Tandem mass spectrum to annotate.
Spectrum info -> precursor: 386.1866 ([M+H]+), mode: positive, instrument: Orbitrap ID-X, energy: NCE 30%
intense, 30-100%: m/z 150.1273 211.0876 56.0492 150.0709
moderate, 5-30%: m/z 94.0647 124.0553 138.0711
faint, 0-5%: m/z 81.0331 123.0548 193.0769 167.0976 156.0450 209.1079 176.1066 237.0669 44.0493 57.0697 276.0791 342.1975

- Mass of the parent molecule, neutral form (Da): 385.1802
- Lost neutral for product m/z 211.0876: C11H13NO
- Give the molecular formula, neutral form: C21H24FN3O3
- Give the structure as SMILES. CC(C)(C)c1ccc(NC(=O)NCC2CN(c3ccc(F)cc3)C(=O)O2)cc1
